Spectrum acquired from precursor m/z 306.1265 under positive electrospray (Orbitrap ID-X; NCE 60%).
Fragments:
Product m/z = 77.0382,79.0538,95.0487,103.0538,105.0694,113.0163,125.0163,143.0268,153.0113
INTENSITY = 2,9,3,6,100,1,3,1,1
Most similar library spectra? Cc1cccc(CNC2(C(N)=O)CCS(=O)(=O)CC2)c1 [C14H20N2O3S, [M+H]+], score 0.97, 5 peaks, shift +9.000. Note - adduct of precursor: [M+H]+. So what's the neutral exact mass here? 305.1198. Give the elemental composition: C15H19N3O2S. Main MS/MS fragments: 105.0694 C8H9+; 103.0538 C8H7+; 79.0538 C6H7+. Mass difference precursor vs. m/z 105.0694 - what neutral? C7H11N3O2S. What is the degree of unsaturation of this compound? 8. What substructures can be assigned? amide, alcohol, thioether, benzene ring, imidazole. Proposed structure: CNC(=O)Cn1c(CO)cnc1SCc1ccccc1C.
